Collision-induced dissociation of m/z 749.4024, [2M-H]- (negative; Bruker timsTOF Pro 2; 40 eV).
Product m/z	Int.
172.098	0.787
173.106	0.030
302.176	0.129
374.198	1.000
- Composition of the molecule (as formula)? C21H29NO5
- Label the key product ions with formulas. 374.198 C21H28NO5-; 302.176 C18H24NO3-; 172.098 C8H14NO3-
- Key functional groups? carboxylic acid, amide, methoxy, benzene ring
- Structure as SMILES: COc1ccc2c(c1)CCCC2CC(=O)N(CCC(=O)O)C1CCOCC1
- Exam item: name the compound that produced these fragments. 3-[2-(6-methoxy-1,2,3,4-tetrahydronaphthalen-1-yl)-N-(oxan-4-yl)acetamido]propanoic acid
